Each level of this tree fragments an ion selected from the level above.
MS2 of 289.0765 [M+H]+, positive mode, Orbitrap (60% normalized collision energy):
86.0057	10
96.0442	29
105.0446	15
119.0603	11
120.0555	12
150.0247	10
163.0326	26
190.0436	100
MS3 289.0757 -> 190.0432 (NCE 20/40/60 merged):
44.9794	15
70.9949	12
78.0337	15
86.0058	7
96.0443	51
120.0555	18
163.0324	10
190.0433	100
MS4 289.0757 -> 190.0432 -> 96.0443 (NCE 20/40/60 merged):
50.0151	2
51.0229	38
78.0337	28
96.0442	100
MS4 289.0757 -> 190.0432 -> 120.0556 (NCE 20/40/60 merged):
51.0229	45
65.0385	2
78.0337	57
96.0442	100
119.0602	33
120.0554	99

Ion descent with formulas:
C13H13N4O2S+ -(C4H5NO2)-> C9H8N3S+
Question: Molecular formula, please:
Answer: C13H12N4O2S
Question: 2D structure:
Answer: O=C1CCC(=O)N1Cc1csc(Nc2ccccn2)n1
